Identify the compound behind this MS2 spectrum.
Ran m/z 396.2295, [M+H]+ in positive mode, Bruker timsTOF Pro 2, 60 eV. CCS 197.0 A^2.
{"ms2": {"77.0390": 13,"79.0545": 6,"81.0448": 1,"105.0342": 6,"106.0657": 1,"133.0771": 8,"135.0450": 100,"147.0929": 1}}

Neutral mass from [M+H]+: 396.2295 - 1.0073 = 395.2222 Da.
My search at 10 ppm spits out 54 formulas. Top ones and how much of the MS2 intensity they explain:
C20H30FN3O4 +0.5 ppm, 100%
C21H34NO4P -0.8 ppm, 100%
C23H29N3O3 +3.4 ppm, 100%
Coverage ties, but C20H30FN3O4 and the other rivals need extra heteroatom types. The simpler C23H29N3O3 is right (+3.4 ppm; RDBE 11).
My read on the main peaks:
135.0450 C8H7O2+, loss of C15H23N3O; methylenedioxybenzyl or methoxybenzoyl
133.0771 C8H9N2+, loss of C15H21NO3
105.0342 C7H5O+, loss of C16H25N3O2
79.0545 C6H7+, loss of C17H23N3O3
77.0390 C6H5+, loss of C17H25N3O3; phenyl
With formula C23H29N3O3, the structure that explains the spectrum is c1cc(C23CCC(C2)C3C(=O)N(CC)Cc2ccc3c(c2)OCO3)n(C(C)C)n1.
